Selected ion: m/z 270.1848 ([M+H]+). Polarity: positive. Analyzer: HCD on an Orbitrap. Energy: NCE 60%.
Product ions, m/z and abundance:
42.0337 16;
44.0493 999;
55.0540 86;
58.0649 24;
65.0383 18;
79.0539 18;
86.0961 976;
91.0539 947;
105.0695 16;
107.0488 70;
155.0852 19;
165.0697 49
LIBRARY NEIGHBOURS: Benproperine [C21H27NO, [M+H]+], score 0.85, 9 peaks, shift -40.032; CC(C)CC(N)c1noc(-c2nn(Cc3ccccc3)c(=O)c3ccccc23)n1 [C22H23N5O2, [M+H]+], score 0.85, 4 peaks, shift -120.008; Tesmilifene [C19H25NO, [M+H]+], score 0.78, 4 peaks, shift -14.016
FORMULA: C18H23NO
PRECURSOR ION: C18H24NO+
FRAGMENTS: 91.0539 C7H7+, 86.0961 C5H12N+, 44.0493 C2H6N+
DIAGNOSTIC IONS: 91.0539 = benzyl/tropylium
SMILES: CNCCCCOc1ccccc1Cc1ccccc1
NAME: Bifemelane
